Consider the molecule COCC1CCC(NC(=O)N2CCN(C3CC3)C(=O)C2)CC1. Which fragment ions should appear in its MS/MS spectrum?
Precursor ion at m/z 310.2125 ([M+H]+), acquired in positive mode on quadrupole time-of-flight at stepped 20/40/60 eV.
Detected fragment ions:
(84.081 18%) C5H10N+, (95.086 39%) C7H11+, (113.108 100%) C6H13N2+, (139.087 41%) C7H11N2O+, (141.103 23%) C7H13N2O+, (184.108 26%) C8H14N3O2+, (310.213 19%) C16H28N3O3+
